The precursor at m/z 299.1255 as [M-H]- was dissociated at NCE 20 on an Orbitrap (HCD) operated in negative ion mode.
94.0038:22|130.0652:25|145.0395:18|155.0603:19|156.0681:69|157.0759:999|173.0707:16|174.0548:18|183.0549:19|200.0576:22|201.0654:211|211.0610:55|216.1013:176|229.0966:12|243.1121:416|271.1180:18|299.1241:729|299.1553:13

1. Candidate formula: C14H16N6O2
2. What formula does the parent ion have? C14H15N6O2-
3. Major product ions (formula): 211.0610 C11H7N4O-, 157.0759 C10H9N2-, 156.0681 C10H8N2-
4. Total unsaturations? 10
5. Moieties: ester, pyridine
6. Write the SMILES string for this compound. C1(C(=O)OC(C)C)=C(C)Nc2nnnn2C1c1cccnc1
7. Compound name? isopropyl 5-methyl-7-(3-pyridinyl)-4,7-dihydrotetraazolo[1,5-a]pyrimidine-6-carboxylate
